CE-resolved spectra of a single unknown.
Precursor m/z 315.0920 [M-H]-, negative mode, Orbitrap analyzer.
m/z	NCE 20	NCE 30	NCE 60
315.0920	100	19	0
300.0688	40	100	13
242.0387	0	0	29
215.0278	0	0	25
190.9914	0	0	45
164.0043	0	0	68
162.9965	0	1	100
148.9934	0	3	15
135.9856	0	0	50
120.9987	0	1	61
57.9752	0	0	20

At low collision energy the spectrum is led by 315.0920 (C15H15N4O2S-); at high energy, 162.9965 (C7H3N2OS-) takes over.
Fragments: 300.0688 C14H12N4O2S-; 242.0387 C12H8N3OS-; 190.9914 C8H3N2O2S-; 164.0043 C7H4N2OS-; 162.9965 C7H3N2OS-; 120.9987 C6H3NS-
Formula: C15H16N4O2S
Smiles: CCn1nc(C)cc1C(=O)Nc1nc2ccc(OC)cc2s1
Name: 1-ethyl-N-(6-methoxy-1,3-benzothiazol-2-yl)-3-methyl-1H-pyrazole-5-carboxamide
